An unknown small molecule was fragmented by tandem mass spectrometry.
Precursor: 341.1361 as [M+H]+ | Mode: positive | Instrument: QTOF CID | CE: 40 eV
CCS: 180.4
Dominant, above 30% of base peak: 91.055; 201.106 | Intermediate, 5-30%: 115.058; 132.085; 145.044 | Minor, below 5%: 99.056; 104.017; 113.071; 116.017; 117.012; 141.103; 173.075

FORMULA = C16H24N2O2S2
SMILES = CCC1CN(C(=O)NCCS(=O)Cc2ccccc2)CCS1
